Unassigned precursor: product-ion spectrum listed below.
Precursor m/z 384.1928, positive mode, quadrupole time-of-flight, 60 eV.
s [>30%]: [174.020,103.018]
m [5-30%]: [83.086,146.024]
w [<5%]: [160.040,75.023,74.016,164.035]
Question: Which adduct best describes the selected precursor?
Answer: [M+H]+
Question: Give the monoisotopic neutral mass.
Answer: 383.1845
Question: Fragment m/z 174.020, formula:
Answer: C9H4NO3+
Question: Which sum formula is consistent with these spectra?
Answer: C21H25N3O4
Question: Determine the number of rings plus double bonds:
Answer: 11
Question: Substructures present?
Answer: amide, imide, benzene ring, piperidine
Question: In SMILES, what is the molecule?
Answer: O=C1NC(=O)c2cc(C(=O)N3CCC(NC(=O)C4CCCCC4)CC3)ccc21
